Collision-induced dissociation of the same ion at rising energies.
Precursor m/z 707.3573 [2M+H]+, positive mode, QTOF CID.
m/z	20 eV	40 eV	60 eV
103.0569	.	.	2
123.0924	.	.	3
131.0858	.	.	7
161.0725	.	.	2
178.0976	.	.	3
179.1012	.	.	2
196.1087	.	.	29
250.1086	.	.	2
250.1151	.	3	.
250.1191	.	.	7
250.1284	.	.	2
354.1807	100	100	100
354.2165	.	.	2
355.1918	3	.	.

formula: C20H23N3O3
smiles: Cn1cncc1C1CN(C(=O)C2CC(c3ccccc3)C2)CC1C(=O)O
